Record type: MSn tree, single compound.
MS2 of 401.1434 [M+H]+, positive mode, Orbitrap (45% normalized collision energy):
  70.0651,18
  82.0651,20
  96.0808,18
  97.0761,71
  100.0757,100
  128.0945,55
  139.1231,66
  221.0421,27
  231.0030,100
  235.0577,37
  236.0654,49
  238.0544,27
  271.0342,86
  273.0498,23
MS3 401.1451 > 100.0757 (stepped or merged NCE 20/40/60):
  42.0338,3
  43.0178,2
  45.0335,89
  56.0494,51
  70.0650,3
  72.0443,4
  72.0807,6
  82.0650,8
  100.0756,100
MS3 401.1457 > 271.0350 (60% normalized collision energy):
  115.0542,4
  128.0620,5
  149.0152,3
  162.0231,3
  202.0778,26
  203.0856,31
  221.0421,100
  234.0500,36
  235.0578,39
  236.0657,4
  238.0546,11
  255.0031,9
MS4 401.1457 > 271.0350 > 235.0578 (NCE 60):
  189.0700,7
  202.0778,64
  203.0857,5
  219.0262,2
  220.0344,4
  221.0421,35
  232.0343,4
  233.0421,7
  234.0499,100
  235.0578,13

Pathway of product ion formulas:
C22H26ClN2OS+ -(C17H16ClNS)-> C5H10NO+
C22H26ClN2OS+ -(C6H14N2O)-> C16H12ClS+ -(ClH)-> C16H11S+
Formula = C22H25ClN2OS
Class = Benzothiopyrans / 1-benzothiopyrans
Name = Zuclopenthixol
Smiles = OCCN1CCN(CCC=C2c3ccccc3Sc3ccc(Cl)cc32)CC1
